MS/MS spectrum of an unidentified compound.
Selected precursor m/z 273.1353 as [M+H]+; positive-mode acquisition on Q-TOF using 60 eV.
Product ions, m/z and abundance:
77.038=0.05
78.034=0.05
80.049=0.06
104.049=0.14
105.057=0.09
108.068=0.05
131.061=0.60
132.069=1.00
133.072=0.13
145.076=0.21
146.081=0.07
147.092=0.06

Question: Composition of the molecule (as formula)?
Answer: C14H16N4O2
Question: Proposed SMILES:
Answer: Cc1ccnc(C(NC(=O)c2cc(C)on2)C2CC2)n1
